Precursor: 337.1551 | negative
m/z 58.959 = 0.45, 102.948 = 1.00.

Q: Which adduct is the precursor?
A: [M+Cl]-
Q: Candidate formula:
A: C15H22N6O
Q: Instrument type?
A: Orbitrap ID-X
Q: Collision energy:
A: 60% (normalized)
